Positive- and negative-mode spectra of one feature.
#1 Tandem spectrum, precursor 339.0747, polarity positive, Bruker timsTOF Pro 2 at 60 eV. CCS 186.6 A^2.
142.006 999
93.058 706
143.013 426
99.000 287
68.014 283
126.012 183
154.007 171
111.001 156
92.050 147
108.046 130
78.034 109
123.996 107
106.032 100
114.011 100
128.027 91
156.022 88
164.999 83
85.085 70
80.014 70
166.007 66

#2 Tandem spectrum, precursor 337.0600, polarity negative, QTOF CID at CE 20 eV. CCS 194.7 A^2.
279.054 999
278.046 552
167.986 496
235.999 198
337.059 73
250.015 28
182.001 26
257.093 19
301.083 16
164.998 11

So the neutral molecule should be 338.0674 from 339.0747 as [M+H]+; 338.0673 from 337.0600 as [M-H]-.
formula: C15H15ClN2O5
fragments: from the [M+H]+ precursor, 142.006 C6H5ClNO+, 126.012 C6H5ClN+, 99.000 C5H4Cl+, 93.058 C6H7N+, 68.014 C3H2NO+
smiles: CC(C)c1cc(C(=O)Nc2ccc(OCC(=O)O)c(Cl)c2)on1
